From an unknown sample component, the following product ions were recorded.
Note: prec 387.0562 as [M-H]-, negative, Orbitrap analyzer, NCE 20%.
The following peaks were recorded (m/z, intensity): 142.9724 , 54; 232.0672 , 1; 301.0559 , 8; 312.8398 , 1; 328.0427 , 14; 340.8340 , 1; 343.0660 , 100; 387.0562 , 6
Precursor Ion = C19H16ClN2O3S-
Fragments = 343.0660 C18H16ClN2OS-; 328.0427 C17H13ClN2OS-; 142.9724 C6H4ClS-
Formula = C19H17ClN2O3S
Class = Indoles and derivatives / Indolyl carboxylic acids and derivatives
Groups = carboxylic acid; amide; benzene ring; indole; aryl chloride
Smiles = c1cc(Sc2c(C)n(CC(=O)O)c3cccc(NC(C)=O)c23)ccc1Cl
